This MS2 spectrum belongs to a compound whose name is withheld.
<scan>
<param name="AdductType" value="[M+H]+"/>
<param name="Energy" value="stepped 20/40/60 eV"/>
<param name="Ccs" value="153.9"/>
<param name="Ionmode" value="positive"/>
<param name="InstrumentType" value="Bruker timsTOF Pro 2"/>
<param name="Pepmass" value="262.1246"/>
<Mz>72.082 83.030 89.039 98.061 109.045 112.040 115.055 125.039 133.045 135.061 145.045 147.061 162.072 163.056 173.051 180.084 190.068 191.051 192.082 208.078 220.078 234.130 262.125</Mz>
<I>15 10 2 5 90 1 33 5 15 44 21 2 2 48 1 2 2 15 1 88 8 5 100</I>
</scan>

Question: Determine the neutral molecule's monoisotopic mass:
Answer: 261.1165
Question: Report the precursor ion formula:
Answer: C15H17FNO2+
Question: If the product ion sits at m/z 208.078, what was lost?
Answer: C4H6
Question: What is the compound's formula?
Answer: C15H16FNO2
Question: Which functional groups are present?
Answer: imide, benzene ring, aryl fluoride
Question: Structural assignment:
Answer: C=C(C)CN1C(=O)CC(Cc2ccc(F)cc2)C1=O
